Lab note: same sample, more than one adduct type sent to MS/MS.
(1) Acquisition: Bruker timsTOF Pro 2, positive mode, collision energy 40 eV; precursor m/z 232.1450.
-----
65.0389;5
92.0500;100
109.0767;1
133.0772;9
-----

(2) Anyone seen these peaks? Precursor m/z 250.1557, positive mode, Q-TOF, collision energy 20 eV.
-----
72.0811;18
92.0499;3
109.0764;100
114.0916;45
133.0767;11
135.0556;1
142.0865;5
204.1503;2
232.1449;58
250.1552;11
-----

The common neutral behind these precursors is 249.1483 from 232.1450 as [M+H-H2O]+; 249.1484 from 250.1557 as [M+H]+.
Candidate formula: C13H19N3O2
Note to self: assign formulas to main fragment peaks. from the [M+H]+ precursor, 232.1449 C13H18N3O+, 133.0767 C8H9N2+, 114.0916 C6H12NO+, 109.0764 C6H9N2+, 72.0811 C4H10N+
Deduced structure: CC(=O)NC(C(=O)Nc1cccc(C)n1)C(C)C
Compound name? 2-acetamido-3-methyl-N-(6-methylpyridin-2-yl)butanamide
